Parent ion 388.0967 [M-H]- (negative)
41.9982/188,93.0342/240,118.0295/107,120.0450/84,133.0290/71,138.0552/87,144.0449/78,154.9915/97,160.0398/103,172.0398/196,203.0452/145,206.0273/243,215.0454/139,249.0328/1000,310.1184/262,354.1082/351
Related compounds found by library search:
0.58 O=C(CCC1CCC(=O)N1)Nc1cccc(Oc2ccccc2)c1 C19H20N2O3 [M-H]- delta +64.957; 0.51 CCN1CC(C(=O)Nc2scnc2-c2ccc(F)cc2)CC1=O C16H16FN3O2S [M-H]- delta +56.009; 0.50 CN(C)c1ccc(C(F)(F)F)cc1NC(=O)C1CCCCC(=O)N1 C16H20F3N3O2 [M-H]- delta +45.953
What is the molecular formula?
C18H19N3O5S
Exercise: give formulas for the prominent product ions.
354.1082 C18H16N3O5-; 310.1184 C17H16N3O3-; 249.0328 C11H9N2O3S-
Are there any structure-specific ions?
41.9982 = cyanate
Which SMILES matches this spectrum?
c1cc(C(N)C(=O)NC2C(=O)N3C(C(=O)O)=C(C=CC)CSC23)ccc1O
Name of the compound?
Cefprozil
Which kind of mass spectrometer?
Orbitrap ID-X, MSn scans merged into one pseudo-MS2
Collision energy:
merged NCE 15/20/40/60
